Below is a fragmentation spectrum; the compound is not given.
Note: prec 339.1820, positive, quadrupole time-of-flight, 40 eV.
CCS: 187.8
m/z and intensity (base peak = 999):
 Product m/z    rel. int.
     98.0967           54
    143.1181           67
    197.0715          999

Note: [M+H]+ assumed; M = 339.1820 - 1.0073 = 338.1747 Da.
Elemental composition C19H22N4O2 (+1.3 ppm, RDBE 11), picked from 39 formulas within 10 ppm.
Interpreting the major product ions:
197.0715 C12H9N2O+, loss of C7H14N2O
143.1181 C7H15N2O+, loss of C12H8N2O
98.0967 C6H12N+, loss of C13H11N3O2
Rough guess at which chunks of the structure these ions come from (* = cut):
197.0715 *C(=O)Nc1ccnc(-c2ccccc2)c1
143.1181 *NC1CCCN(CC)C1=O
Final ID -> CCN1CCCC(NC(=O)Nc2ccnc(-c3ccccc3)c2)C1=O | C19H22N4O2
